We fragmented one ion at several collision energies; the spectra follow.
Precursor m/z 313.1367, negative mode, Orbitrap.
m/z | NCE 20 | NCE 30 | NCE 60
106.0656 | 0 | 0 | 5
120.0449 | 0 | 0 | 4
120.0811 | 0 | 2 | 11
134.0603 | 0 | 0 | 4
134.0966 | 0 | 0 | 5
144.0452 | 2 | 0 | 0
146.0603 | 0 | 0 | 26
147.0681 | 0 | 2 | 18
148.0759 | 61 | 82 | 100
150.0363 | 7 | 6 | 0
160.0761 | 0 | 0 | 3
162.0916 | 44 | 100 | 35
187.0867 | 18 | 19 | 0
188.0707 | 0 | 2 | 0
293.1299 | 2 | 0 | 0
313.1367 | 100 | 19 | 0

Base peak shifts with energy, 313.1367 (C18H18FN2O2-) first, then 148.0759 (C9H10NO-) at the top of the ramp.
- Which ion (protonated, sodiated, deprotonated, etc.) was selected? [M-H]-
- Fragment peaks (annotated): 187.0867 C11H11N2O-; 162.0916 C10H12NO-; 148.0759 C9H10NO-; 147.0681 C9H9NO-; 146.0603 C9H8NO-; 120.0811 C8H10N-
- Formula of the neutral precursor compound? C18H19FN2O2
- Inferred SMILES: O=C(COc1ccnc2c1CCCC2)NCc1ccccc1F
